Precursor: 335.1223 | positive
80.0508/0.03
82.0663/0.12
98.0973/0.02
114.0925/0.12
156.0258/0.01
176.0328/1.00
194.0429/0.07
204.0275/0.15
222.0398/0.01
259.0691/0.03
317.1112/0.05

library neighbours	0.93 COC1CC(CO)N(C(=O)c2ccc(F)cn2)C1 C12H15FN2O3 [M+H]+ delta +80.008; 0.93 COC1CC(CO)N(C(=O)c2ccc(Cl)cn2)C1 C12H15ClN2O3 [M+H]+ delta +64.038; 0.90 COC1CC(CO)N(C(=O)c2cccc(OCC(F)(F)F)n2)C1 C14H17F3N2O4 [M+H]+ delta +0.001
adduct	[M+H]+
neutral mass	334.1140
formula	C14H17F3N2O4
precursor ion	C14H18F3N2O4+
groups	amide; alcohol; methoxy; pyridine; pyrrolidine; trifluoromethyl
smiles	COC1CC(CO)N(C(=O)c2ccc(OCC(F)(F)F)cn2)C1
instrument	Bruker timsTOF Pro 2
collision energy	40 eV
ccs	173.6
